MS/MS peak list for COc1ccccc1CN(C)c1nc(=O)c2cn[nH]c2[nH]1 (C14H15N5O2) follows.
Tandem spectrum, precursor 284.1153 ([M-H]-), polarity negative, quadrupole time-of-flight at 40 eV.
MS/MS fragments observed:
65.015 <4>, 67.031 <3>, 106.044 <11>, 107.064 <2>, 118.028 <5>, 120.045 <31>, 133.017 <10> (C5HN4O-), 134.021 <7>, 135.034 <10>, 143.062 <6>, 145.039 <24>, 157.041 <11>, 162.041 <43> (C6H4N5O-), 176.057 <3> (C7H6N5O-), 183.043 <7>, 237.068 <5>, 239.058 <5> (C12H7N4O2-), 252.088 <11> (C13H10N5O-), 254.068 <100> (C12H8N5O2-)
